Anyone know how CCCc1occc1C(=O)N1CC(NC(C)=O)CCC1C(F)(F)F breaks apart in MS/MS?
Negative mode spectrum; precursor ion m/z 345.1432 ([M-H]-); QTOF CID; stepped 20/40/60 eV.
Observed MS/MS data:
**strong [> 30 %]** 325.1374 [C16H19F2N2O3-]	345.1433 [C16H20F3N2O3-]
**medium [5–30 %]** 216.1024 [C13H14NO2-]	226.0869	243.1142 [C14H15N2O2-]	263.1205 [C14H16FN2O2-]	283.1266 [C14H17F2N2O2-]	285.1243 [C16H17N2O3-]	296.0986 [C14H14F2N2O3-]	305.1305 [C16H18FN2O3-]
**weak [≤ 5 %]** 68.9951 [CF3-]	109.0652 [C7H9O-]	162.0549 [C9H8NO2-]	169.0775	184.0394	214.0882	215.0824 [C12H11N2O2-]
CCS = 176.3
